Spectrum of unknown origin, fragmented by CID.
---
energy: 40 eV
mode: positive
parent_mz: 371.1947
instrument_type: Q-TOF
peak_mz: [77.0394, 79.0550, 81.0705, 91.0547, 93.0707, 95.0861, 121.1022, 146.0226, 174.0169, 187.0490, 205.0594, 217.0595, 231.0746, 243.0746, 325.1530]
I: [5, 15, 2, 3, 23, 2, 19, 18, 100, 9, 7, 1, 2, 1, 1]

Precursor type [M+H]+; M(neutral) = 371.1947 - 1.0073 = 370.1874 Da.
formula_candidates=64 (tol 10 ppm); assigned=C19H25F3N2O2; error=+1.7 ppm; rdbe=7
Can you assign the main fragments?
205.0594 C8H8F3N2O+, loss of C11H18O
187.0490 C8H6F3N2+, loss of C11H20O2
174.0169 C7H3F3NO+, loss of C12H23NO
Suggested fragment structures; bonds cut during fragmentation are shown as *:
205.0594 *N(C)C(=O)c1ccc(C(F)(F)F)nc1
174.0169 *C(=O)c1ccc(C(F)(F)F)nc1
Spectrum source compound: CCOC1CC(N(C)C(=O)c2ccc(C(F)(F)F)nc2)C12CCCCC2, C19H25F3N2O2.
